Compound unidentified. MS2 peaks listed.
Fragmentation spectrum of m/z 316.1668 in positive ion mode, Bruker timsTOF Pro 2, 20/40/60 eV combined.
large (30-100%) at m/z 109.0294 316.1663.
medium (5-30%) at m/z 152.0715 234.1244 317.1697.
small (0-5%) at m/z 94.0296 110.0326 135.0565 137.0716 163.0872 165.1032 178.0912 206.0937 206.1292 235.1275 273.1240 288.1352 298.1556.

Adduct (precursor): [M+H]+. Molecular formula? C17H21N3O3. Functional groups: amide, aniline nitrogen, pyridine, piperazine, furan. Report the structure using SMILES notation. CCOc1cccc(N2CCN(C(=O)c3ccc(C)o3)CC2)n1.
